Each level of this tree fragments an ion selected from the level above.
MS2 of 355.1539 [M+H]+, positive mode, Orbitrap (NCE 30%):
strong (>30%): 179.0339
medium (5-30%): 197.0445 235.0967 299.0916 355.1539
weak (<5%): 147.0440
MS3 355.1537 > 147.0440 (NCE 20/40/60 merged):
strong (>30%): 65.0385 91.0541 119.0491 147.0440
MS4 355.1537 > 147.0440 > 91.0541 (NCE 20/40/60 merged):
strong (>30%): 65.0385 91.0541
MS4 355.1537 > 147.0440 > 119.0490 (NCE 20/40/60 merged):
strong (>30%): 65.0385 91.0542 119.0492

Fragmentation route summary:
C21H23O5+ -(C12H16O3)-> C9H7O2+ -(C2O2)-> C7H7+
C21H23O5+ -(C12H16O3)-> C9H7O2+ -(CO)-> C8H7O+
Formula	C21H22O5
Np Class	Shikimates and Phenylpropanoids / Flavonoids
Smiles	c1(O)cc(OC)c2c(c1CC=C(C)C)OC(c1ccc(O)cc1)CC2=O
Name	Isoxanthohumol(Sophora)
Main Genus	Humulus
